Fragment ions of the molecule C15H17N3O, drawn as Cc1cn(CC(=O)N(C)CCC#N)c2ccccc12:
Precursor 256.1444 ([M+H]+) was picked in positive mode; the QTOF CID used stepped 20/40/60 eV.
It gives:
INTENSE: [144.081]
MODERATE: [143.073; 130.066; 256.145; 115.055]
FAINT: [128.051; 91.055; 127.055; 129.058; 103.055]
CCS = 156.4
